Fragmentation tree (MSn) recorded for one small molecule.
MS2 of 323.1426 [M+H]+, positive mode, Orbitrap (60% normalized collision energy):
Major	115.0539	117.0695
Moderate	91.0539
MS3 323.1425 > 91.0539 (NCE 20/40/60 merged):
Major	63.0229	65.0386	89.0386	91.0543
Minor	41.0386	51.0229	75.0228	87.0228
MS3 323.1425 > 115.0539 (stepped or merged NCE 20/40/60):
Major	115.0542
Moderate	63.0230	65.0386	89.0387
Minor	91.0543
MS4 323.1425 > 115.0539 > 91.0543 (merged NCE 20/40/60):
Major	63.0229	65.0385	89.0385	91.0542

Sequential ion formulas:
C16H23N2O3S+ -(C9H16N2O3S)-> C7H7+
C16H23N2O3S+ -(C7H16N2O3S)-> C9H7+ -(C2)-> C7H7+
Q: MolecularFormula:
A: C16H22N2O3S
Q: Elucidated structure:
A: CCS(=O)(=O)N1CCN(C(=O)C2(c3ccccc3)CC2)CC1
